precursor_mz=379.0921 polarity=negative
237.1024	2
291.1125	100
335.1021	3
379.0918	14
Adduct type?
[M-H]-
Formula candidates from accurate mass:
C11H26FN2O5PS2 (-2.9 ppm), C20H16N2O6 (-3.8 ppm), C11H18FN6O6P (-4.1 ppm); 83 CHNOPSFCl formulas within 5 ppm
Deduce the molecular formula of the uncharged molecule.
C20H16N2O6
Give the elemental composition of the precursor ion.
C20H15N2O6-
Exercise: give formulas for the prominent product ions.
291.1125 C18H15N2O2-
Class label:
Benzene and substituted derivatives / Biphenyls and derivatives
Q: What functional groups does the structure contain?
carboxylic acid, amide, benzene ring
Proposed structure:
O=C(O)C=CC(=O)Nc1ccc(-c2ccc(NC(=O)C=CC(=O)O)cc2)cc1
Instrument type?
Orbitrap ID-X
Collision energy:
NCE 20%
